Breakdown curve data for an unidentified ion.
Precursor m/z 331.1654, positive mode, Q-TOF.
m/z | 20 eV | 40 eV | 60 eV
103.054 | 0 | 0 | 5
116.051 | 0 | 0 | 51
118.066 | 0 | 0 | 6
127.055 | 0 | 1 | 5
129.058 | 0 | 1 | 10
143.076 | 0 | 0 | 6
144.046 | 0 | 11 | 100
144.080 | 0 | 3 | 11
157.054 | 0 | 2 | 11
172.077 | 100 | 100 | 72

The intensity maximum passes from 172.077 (C11H10NO+) at low energy to 144.046 (C9H6NO+) at high energy.
{"adduct": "[M+H]+", "fragments": "172.077 C11H10NO+, 157.054 C10H7NO+, 144.046 C9H6NO+, 116.051 C8H6N+", "formula": "C18H22N2O4", "smiles": "CCn1cc(C(=O)NC2(CC(=O)O)CCOCC2)c2ccccc21", "name": "2-[4-(1-ethyl-1H-indole-3-amido)oxan-4-yl]acetic acid"}
